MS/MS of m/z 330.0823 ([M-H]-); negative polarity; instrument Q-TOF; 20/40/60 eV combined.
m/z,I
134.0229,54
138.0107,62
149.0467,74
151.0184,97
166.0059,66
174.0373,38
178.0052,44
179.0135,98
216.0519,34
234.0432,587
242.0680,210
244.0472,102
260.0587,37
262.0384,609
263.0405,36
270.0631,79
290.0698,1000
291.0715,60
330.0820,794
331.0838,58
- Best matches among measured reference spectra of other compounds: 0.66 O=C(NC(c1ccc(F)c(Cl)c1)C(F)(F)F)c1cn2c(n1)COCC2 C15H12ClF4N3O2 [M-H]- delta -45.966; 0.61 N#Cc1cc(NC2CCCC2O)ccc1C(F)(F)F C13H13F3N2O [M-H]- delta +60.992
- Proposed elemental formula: C12H12F3N5O3
- Assigned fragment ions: 290.0698 C12H9FN5O3-, 262.0384 C10H5FN5O3-, 234.0432 C9H5FN5O2-
- Candidate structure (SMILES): Cn1cnc2c(C(=O)N3CCOCC3C(F)(F)F)n[nH]c2c1=O
